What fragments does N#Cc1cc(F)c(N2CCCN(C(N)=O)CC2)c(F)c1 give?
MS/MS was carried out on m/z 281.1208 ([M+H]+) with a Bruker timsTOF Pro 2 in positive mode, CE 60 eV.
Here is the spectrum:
100.0184/83 = C7H2N+
108.0257/19
120.0241/68 = C7H3FN+
127.0290/22 = C8H3N2+
134.0399/47 = C8H5FN+
135.0367/19
153.0265/57 = C7H3F2N2+
153.0597/15
155.0326/14
160.0439/14
161.0510/21 = C9H6FN2+
164.0312/17 = C9H4F2N+
165.0246/16 = C8H3F2N2+
167.0414/100 = C8H5F2N2+
181.0560/42 = C9H7F2N2+
206.0535/21 = C10H6F2N3+
CCS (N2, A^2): 188.1
